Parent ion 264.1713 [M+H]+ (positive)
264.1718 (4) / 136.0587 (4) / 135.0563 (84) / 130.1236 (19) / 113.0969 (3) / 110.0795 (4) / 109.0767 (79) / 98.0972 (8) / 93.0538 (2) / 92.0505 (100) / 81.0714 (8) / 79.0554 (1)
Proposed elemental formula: C14H21N3O2. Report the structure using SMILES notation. N(Cc1ccccn1)C(=O)NC1CCCCC1OC. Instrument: Bruker timsTOF Pro 2. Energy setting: stepped 20/40/60 eV. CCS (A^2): 161.0.
